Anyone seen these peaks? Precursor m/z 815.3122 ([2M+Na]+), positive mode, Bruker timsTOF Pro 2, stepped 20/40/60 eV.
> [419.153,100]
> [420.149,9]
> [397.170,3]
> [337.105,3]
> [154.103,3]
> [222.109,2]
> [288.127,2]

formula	C21H24N4O2S
